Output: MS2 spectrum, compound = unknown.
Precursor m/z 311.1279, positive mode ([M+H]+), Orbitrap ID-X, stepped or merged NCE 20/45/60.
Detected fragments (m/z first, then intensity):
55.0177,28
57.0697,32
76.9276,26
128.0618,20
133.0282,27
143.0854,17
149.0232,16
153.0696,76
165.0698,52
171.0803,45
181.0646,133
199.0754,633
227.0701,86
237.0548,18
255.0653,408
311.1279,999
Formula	C19H18O4
Smiles	CCCCOc1ccc(-c2cc3ccc(O)cc3oc2=O)cc1
Name	3-(4-butoxyphenyl)-7-hydroxychromen-2-one
